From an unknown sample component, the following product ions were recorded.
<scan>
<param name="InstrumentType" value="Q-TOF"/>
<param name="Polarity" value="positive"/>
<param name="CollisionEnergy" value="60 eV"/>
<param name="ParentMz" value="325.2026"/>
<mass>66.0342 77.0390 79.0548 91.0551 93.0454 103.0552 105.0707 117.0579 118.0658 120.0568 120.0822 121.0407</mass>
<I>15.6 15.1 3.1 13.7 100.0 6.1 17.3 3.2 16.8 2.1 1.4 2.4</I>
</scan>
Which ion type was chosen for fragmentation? [M+H]+
Which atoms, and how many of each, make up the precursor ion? C19H25N4O+
Single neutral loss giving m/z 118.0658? C11H17N3O
Chemical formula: C19H24N4O
Q: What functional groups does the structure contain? amide; tertiary amine; benzene ring; piperidine
Tentative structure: Cc1cnc(C(=O)NCc2ccccc2CN2CCCCC2)cn1
